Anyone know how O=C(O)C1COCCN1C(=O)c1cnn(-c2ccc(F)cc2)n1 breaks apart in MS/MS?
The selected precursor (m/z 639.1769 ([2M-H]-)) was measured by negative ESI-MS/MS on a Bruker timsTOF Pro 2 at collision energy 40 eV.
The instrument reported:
dominant (above 30% of base peak)	162.0462 [C8H5FN3-],206.0362,275.0951 [C13H12FN4O2-],319.0846 [C14H12FN4O4-]
intermediate (5-30%)	110.0411,162.0510
minor (below 5%)	135.0340
